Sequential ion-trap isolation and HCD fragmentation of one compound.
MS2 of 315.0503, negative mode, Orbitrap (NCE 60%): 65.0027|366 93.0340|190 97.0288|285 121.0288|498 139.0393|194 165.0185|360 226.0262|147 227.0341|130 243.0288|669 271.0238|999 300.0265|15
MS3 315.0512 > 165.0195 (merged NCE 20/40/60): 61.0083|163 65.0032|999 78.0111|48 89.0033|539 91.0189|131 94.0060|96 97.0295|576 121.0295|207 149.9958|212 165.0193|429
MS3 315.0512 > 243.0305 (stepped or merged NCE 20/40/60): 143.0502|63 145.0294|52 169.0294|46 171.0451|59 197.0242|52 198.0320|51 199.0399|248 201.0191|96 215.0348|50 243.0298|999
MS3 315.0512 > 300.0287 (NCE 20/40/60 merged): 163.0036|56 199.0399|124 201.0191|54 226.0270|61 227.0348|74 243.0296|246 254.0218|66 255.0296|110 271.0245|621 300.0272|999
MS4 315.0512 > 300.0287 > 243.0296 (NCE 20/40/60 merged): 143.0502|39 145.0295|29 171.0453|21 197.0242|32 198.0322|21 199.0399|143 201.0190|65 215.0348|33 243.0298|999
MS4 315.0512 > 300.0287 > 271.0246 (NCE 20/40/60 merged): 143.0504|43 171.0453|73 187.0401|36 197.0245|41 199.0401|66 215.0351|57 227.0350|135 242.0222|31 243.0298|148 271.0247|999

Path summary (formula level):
C16H11O7- -(C8H6O3)-> C8H5O4-
C16H11O7- -(CH3)-> C15H8O7- -(CHO)-> C14H7O6-
What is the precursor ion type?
[M-H]-
Molecular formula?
C16H12O7
Which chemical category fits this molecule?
Phenylpropanoids and polyketides / Flavonoids
Give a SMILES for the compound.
c12c(OC)cc(O)cc1oc(-c1ccc(O)c(O)c1)c(O)c2=O
State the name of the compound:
Azaleatin
